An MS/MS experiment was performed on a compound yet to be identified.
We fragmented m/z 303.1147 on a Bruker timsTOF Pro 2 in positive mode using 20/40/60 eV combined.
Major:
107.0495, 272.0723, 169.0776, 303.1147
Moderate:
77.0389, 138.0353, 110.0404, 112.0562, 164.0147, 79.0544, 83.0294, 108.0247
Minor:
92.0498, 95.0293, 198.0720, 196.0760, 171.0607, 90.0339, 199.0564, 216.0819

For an [M+H]+ ion, the uncharged species has mass 303.1147 - 1.0073 = 302.1074 Da.
formula_candidates=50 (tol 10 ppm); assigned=C16H15FN2O3; error=+2.5 ppm; rdbe=10
MS2 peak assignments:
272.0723 C15H11FNO3+, loss of methylamine (CH5N)
169.0776 C8H10FN2O+, loss of C8H6O2
138.0353 C7H5FNO+, loss of C9H11NO2
112.0562 C6H7FN+, loss of C10H9NO3
110.0404 C6H5FN+, loss of C10H11NO3
107.0495 C7H7O+, loss of C9H9FN2O2
77.0389 C6H5+, loss of C10H11FN2O3; phenyl
Possible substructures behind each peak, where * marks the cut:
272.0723 *C(=O)c1cc(NC(=O)Cc2cccc(O)c2)ccc1F
169.0776 *Nc1ccc(F)c(C(=O)NC)c1
112.0562 *Nc1ccc(F)c(*)c1
110.0404 *Nc1ccc(F)c(*)c1
Formula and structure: C16H15FN2O3; CNC(=O)c1cc(NC(=O)Cc2cccc(O)c2)ccc1F
